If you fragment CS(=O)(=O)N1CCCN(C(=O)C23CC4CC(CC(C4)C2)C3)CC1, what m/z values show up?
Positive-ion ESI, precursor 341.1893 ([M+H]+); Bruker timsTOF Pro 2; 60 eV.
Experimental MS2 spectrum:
• (77.039,5)
• (79.054,11) "C6H7+"
• (81.070,4) "C6H9+"
• (91.055,3)
• (93.071,16) "C7H9+"
• (107.086,13) "C8H11+"
• (135.118,100) "C10H15+"
